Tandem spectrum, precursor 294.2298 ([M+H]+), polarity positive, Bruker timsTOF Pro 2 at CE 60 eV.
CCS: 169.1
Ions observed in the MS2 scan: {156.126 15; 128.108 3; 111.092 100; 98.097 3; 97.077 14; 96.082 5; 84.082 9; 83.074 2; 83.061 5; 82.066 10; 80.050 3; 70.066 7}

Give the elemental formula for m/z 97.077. C5H9N2+. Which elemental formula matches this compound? C15H27N5O. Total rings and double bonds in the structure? 5. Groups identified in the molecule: methoxy, tertiary amine, piperazine. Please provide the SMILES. COCCN1CCN(Cc2nnc3n2CCCC3)CC1C.
